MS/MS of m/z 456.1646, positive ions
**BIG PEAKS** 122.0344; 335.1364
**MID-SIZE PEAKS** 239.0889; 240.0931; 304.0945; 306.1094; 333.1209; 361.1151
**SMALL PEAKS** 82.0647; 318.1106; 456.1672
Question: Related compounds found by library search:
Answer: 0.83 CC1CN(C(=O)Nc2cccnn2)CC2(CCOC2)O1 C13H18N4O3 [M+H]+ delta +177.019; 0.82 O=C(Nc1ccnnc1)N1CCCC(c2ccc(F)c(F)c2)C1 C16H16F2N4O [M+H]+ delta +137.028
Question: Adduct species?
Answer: [M+H]+
Question: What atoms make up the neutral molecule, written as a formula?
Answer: C23H20F3N5O2
Question: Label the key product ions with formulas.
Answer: 335.1364 C18H18F3N2O+, 333.1209 C18H16F3N2O+, 122.0344 C5H4N3O+
Question: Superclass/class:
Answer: Organic oxygen compounds > Organooxygen compounds > Ethers
Question: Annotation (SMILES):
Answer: O=C(Nc1cccnn1)N1CCC(=Cc2cccc(Oc3ccc(C(F)(F)F)cn3)c2)CC1
Question: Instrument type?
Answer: Orbitrap ID-X
Question: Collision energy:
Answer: NCE 30
